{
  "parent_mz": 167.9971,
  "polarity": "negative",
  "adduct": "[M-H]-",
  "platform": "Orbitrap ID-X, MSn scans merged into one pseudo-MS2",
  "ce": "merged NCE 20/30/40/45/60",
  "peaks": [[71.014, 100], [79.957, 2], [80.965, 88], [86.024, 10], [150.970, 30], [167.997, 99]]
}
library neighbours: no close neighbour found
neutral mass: 169.0045
formula: C3H7NO5S
fragments: 150.970 C3H3O5S-, 86.024 C3H4NO2-, 80.965 HO3S-, 71.014 C3H3O2-
np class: Amino acids and Peptides > Small peptides
smiles: NC(CS(=O)(=O)O)C(=O)O
name: L-Cysteic acid
